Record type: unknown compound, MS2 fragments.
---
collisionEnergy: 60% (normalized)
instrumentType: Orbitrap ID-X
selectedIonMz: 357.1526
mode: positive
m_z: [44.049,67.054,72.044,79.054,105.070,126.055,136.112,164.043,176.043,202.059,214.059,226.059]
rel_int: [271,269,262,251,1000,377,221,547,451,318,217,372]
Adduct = [M+H]+
Neutral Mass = 356.1460
Fragments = 176.043 C6H5F3N3+, 164.043 C5H5F3N3+, 105.070 C8H9+
Formula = C16H19F3N4O2
Rdbe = 8
Groups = lactam, aniline nitrogen, piperidine, morpholine, pyrrolidine, pyrimidine, trifluoromethyl
Smiles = CN1CC2(CC3CCC(C2)N3c2nccc(C(F)(F)F)n2)OCC1=O
